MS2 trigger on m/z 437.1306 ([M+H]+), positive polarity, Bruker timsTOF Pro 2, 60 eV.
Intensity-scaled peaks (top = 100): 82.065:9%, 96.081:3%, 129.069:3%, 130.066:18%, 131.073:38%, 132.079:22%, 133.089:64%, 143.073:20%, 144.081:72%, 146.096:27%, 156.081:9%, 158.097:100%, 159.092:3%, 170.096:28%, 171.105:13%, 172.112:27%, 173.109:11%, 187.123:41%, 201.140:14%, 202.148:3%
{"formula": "C21H25ClN2O4S", "smiles": "COc1cc(Cl)c(S(=O)(=O)N2c3ccc(C)cc3C3CN(C)CCC32)cc1OC"}
